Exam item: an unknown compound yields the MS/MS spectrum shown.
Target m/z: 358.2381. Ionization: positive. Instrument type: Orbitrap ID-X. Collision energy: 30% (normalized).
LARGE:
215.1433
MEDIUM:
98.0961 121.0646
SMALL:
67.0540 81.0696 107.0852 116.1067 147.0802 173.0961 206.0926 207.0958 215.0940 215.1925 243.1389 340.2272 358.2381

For [M+H]+ the neutral molecule weighs 358.2381 - 1.0073 = 357.2308.
Candidates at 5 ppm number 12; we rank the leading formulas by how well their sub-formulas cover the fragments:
C22H31NO3 +1.2 ppm, 99%
C13H33FN5O3P +0.9 ppm, 82%
C15H31N7OS -0.7 ppm, 26%
Fragment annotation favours C22H31NO3, with a +1.2 ppm error and RDBE of 8.
Key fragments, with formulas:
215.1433 C15H19O+, loss of C7H13NO2
147.0802 C10H11O+, loss of C12H21NO2
121.0646 C8H9O+, loss of C14H23NO2
116.1067 C6H14NO+, loss of C16H18O2
98.0961 C6H12N+, loss of C16H20O3
In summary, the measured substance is COc1cccc(CC2(C(=O)NC3CCCCC3O)CC3CCC2C3)c1, of composition C22H31NO3.
